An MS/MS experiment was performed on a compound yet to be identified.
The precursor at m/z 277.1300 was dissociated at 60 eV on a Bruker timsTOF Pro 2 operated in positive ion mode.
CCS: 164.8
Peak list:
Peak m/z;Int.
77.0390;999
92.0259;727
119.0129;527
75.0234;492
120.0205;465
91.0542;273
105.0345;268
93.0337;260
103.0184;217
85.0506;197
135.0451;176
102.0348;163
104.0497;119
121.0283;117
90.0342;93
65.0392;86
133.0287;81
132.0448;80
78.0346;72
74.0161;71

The [M+H]+ assignment implies a neutral mass of 277.1300 - 1.0073 = 276.1227 Da.
With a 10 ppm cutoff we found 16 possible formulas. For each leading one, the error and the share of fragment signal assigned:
C13H16N4O3 +1.7 ppm, 100%
C10H17FN4O4 -2.4 ppm, 72%
C11H18F2N4S +2.5 ppm, 72%
C8H17ClN8O +4.8 ppm, 73%
Selected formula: C13H16N4O3 (error +1.7 ppm, RDBE 8).
With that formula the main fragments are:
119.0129 C7H3O2+, loss of C6H14N4O
105.0345 C7H5O+, loss of C6H12N4O2; benzoyl
93.0337 C6H5O+, loss of C7H12N4O2
92.0259 C4H2N3+, loss of C9H15NO3
91.0542 C7H7+, loss of C6H10N4O3
77.0390 C6H5+, loss of C7H12N4O3; phenyl
75.0234 C6H3+, loss of C7H14N4O3
For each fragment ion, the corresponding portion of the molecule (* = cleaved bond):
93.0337 *Oc1cccc(*)c1
77.0390 *c1cccc(*)c1
75.0234 *c1cccc(*)c1
Taken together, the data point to CCCn1nnnc1COc1cccc(C(=O)OC)c1 (C13H16N4O3).
